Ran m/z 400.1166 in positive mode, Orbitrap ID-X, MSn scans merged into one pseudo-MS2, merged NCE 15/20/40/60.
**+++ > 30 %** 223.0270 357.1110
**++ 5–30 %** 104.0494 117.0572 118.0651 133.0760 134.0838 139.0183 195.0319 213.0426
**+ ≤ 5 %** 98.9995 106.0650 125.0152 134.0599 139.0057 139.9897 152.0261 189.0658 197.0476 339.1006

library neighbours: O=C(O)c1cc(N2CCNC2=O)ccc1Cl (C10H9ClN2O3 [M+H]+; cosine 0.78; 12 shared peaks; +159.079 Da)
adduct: [M+H]+
neutral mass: 399.1098
candidate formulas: C19H18ClN5O3 (-1.2 ppm), C11H21F4N3O6S (+1.5 ppm), C16H27ClFNO3S2 (-2.9 ppm), C15H24F2NO5PS (+3.1 ppm), C12H24Cl2N7O2P (-3.2 ppm); 82 CHNOPSFCl formulas within 5 ppm
formula: C19H18ClN5O3
diagnostic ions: 125.0152 = chlorobenzyl
smiles: NC(=O)N1CCc2cc(NC(=O)c3cc(N4CCNC4=O)ccc3Cl)ccc21
